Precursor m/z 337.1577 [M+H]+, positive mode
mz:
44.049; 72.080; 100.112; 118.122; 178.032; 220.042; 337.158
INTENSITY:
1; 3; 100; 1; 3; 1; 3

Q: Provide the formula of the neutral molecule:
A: C17H24N2O3S
Q: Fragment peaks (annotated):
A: 178.032 C9H8NOS+; 100.112 C6H14N+
Q: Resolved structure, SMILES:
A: CCN(CC)CCOC(=O)CC1(C)Sc2ccccc2NC1=O
Q: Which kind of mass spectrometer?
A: Orbitrap ID-X
Q: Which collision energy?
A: NCE 30%
